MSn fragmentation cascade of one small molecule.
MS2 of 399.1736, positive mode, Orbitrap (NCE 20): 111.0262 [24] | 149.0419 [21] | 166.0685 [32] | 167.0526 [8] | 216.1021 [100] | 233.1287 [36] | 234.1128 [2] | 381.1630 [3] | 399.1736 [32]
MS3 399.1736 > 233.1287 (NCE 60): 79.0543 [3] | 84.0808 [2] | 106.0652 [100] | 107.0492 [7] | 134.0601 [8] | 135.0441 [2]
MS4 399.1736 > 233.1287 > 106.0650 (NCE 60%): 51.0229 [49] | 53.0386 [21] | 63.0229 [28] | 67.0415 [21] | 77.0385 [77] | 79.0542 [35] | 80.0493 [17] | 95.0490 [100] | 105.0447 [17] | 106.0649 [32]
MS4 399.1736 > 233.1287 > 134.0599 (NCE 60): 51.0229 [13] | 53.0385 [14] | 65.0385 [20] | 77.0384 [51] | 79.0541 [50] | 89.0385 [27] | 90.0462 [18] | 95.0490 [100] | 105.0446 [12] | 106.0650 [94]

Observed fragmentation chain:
C22H27N2O3S+ -(C9H10OS)-> C13H17N2O2+ -(C6H9NO2)-> C7H8N+
C22H27N2O3S+ -(C9H10OS)-> C13H17N2O2+ -(C5H9NO)-> C8H8NO+
Adduct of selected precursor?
[M+H]+
Which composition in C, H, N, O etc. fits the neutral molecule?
C22H26N2O3S
What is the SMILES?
CC1(CNC(=O)c2ccc(CN3CCCCC3=O)cc2)OCCc2sccc21
